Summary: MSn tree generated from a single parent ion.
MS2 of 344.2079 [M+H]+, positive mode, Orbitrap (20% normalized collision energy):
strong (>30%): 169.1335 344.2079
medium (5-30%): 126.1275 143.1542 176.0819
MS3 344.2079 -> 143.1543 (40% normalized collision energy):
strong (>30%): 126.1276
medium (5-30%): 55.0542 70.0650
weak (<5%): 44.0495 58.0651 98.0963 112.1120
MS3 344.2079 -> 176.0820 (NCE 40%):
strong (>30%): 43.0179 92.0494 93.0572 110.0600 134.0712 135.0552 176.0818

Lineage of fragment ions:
C18H26N5O2+ -(C10H7N3O2)-> C8H19N2+
C18H26N5O2+ -(C9H16N2O)-> C9H10N3O+
{"formula": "C18H25N5O2", "smiles": "Cc1nc(-c2cccc(NC(=O)NCCC3CCN(C)CC3)c2)no1"}
